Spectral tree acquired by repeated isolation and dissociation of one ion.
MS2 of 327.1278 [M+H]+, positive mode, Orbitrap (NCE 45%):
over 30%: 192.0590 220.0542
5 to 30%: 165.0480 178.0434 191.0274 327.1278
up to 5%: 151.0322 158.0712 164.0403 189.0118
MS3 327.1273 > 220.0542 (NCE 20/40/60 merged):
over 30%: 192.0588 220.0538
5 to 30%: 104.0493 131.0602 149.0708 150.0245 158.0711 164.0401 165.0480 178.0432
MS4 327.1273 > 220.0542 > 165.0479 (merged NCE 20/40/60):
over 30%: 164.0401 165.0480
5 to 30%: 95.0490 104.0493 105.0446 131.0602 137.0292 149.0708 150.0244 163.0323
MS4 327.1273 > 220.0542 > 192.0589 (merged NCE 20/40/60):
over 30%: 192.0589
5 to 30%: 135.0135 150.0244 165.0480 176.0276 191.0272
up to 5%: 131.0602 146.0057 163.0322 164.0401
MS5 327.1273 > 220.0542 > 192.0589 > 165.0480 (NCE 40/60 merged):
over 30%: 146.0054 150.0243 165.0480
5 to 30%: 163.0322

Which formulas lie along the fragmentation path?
C17H19N4OS+ -(C7H9N)-> C10H10N3OS+ -(C2HNO)-> C8H9N2S+
C17H19N4OS+ -(C7H9N)-> C10H10N3OS+ -(CO)-> C9H10N3S+ -(CHN)-> C8H9N2S+
1. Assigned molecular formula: C17H18N4OS
2. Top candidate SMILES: CN(C)c1ccnc2sc(C(=O)NCc3ccccc3)c(N)c12
